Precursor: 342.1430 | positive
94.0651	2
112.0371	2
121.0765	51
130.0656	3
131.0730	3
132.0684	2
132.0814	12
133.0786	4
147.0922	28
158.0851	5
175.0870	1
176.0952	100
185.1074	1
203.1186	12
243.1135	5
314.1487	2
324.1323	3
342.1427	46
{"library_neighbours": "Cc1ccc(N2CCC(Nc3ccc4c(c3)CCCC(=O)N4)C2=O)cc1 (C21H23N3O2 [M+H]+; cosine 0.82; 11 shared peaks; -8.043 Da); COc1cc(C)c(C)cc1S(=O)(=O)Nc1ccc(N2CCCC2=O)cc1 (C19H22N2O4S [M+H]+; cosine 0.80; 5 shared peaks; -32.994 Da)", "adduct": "[M+H]+", "formula": "C16H18F3N3O2", "name": "7-{[2-oxo-1-(2,2,2-trifluoroethyl)pyrrolidin-3-yl]amino}-2,3,4,5-tetrahydro-1H-1-benzazepin-2-one", "smiles": "c12cc(NC3CCN(CC(F)(F)F)C3=O)ccc1NC(=O)CCC2", "instrument": "Bruker timsTOF Pro 2", "collision_energy": "20/40/60 eV combined", "ccs": "182.7"}
